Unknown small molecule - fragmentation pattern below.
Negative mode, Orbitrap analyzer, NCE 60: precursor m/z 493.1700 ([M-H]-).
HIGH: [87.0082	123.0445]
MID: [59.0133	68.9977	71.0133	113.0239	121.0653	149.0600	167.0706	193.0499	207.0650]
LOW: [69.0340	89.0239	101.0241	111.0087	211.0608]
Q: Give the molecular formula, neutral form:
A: C24H30O11
Q: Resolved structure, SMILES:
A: CC1C(=O)CC2C(C(=O)OCCc3ccc(O)cc3)=COC(OC3OC(CO)C(O)C(O)C3O)C12
Q: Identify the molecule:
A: Syringopicroside
Q: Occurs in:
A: Syringa reticulata
